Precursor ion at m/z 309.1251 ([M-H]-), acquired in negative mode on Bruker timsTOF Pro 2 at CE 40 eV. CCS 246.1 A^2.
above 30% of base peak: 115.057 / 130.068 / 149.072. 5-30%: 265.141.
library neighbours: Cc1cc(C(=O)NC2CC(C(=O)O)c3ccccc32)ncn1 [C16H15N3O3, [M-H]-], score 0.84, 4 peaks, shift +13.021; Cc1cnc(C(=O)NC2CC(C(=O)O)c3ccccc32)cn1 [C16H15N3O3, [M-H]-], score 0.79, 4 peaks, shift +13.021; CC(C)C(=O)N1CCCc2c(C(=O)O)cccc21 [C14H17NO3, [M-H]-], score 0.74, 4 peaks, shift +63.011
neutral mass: 310.1317
candidate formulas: C18H18N2O3 (+2.0 ppm), C10H22N4O5S (+4.1 ppm), C12H20F2N2O5 (-5.3 ppm), C10H23ClN6OS (-6.1 ppm); 40 CHNOPSFCl formulas within 10 ppm
formula: C18H18N2O3
smiles: CCc1ccnc(C(=O)NC2CC(C(=O)O)c3ccccc32)c1
name: 3-(4-ethylpyridine-2-amido)-2,3-dihydro-1H-indene-1-carboxylic acid
